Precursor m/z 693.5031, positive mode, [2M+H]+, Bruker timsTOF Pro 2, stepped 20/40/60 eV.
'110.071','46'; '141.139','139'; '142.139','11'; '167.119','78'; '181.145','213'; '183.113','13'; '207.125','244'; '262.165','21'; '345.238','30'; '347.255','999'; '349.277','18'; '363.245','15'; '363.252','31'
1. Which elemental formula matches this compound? C18H30N6O
2. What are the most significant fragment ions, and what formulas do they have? 347.255 C18H31N6O+; 207.125 C10H15N4O+; 181.145 C9H17N4+
3. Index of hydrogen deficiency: 7
4. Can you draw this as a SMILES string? CC(C)C(NC(=O)NC1CCN(CC2CC2)C1)c1nnc2n1CCC2
